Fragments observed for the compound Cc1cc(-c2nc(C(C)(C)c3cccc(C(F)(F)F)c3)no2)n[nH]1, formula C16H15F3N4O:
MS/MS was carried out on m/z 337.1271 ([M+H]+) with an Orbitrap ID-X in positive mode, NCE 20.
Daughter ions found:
strong (>30%): 187.073
medium (5-30%): 109.040 212.068 229.095 337.127
weak (<5%): 151.061 159.042
